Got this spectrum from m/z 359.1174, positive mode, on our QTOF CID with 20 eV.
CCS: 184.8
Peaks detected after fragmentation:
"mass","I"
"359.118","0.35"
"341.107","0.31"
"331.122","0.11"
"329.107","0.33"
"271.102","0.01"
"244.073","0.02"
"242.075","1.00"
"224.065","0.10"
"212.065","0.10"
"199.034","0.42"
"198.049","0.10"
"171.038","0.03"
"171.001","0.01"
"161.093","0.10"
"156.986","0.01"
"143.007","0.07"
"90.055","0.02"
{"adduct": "[M+H]+", "formula": "C16H20ClFN2O4", "smiles": "COC(=O)CNC(=O)C(C)NC1CCOC1c1ccc(Cl)c(F)c1"}
